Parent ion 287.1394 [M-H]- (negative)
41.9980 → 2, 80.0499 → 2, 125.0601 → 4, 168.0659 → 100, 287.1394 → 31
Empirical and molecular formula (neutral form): C16H20N2O3. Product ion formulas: 168.0659 C8H10NO3-, 125.0601 C7H9O2-. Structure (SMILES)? c12ccccc1N(C(=O)NC1(C(=O)O)CCCCC1)CC2. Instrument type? Orbitrap ID-X. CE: NCE 20%.
